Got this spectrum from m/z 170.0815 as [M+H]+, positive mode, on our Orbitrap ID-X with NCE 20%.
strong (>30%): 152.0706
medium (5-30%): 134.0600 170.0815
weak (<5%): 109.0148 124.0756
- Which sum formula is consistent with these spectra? C8H11NO3
- Assign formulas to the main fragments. 152.0706 C8H10NO2+; 134.0600 C8H8NO+
- What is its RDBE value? 4
- Classification: Pyridines and derivatives / Pyridoxines
- To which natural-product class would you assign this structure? Alkaloids / Nicotinic acid alkaloids
- 2D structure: Cc1ncc(CO)c(CO)c1O
- Putative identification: pyridoxine
- It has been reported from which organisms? Homo sapiens, Escherichia coli
